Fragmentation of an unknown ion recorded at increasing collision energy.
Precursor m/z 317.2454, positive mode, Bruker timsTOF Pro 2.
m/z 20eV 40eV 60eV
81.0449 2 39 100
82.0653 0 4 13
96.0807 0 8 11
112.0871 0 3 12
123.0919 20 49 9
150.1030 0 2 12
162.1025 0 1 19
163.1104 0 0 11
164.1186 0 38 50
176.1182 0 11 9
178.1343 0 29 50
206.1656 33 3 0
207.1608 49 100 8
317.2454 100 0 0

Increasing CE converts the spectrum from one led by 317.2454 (C17H29N6+) to one led by 81.0449 (C4H5N2+).
1. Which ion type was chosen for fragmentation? [M+H]+
2. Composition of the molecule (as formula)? C17H28N6
3. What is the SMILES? CC(C)c1nc(C2CCCCN2Cc2nccn2C(C)C)n[nH]1
